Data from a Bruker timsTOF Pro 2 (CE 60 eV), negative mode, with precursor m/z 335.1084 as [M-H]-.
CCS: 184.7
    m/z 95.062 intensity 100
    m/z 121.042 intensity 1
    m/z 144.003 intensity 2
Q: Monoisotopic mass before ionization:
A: 336.1153
Q: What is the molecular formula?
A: C16H18ClFN4O
Q: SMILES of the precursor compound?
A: Cc1cc(CC(=O)NC2CCN(c3ccc(Cl)c(F)c3)C2)n[nH]1
